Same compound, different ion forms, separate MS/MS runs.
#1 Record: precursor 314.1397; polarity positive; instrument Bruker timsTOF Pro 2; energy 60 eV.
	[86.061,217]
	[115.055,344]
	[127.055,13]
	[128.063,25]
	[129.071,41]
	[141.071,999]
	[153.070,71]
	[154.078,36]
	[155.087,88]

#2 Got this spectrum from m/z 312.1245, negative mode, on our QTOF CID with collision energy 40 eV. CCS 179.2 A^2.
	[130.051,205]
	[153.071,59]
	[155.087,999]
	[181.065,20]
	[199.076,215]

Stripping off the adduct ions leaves 313.1324 from 314.1397 as [M+H]+, 313.1318 from 312.1245 as [M-H]-.
1. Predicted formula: C18H19NO4
2. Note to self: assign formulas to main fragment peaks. from the [M+H]+ precursor, 155.087 C12H11+, 153.070 C12H9+, 141.071 C11H9+, 129.071 C10H9+, 86.061 C4H8NO+
3. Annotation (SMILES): O=C(O)C1COCCN1C(=O)CCc1ccc2ccccc2c1
